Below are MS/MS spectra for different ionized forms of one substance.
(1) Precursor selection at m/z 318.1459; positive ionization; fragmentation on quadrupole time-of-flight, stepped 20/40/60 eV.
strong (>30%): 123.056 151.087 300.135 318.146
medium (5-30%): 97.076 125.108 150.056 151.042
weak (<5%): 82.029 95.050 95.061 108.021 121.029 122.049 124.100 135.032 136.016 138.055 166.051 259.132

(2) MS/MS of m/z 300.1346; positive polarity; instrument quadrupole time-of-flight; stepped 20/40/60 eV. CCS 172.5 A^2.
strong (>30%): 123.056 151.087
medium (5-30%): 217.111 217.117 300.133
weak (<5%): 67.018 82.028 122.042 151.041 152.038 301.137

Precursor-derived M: 317.1386 from 318.1459 as [M+H]+, 317.1379 from 300.1346 as [M+H-H2O]+.
{"formula": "C16H19N3O4", "fragments": "from the [M+H]+ precursor, 300.135 C16H18N3O3+; 151.087 C8H11N2O+; 125.108 C7H13N2+; 123.056 C6H7N2O+; 97.076 C5H9N2+", "smiles": "CCn1nc(C)c(C(=O)Nc2ccc(C(=O)O)c(OC)c2)c1C"}
